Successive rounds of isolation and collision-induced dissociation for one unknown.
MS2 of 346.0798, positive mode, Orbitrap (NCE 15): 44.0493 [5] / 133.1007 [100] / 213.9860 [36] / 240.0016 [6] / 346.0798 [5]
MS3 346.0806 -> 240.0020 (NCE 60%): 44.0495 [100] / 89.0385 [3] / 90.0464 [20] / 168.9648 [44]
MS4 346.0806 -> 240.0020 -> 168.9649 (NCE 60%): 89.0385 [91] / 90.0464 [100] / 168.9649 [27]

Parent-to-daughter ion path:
C18H21BrNO+ -(C8H10)-> C10H11BrNO+ -(C3H5NO)-> C7H6Br+
Q: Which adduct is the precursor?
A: [M+H]+
Q: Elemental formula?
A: C18H20BrNO
Q: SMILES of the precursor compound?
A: Cc1ccc(C)c(C(C)NC(=O)Cc2ccc(Br)cc2)c1
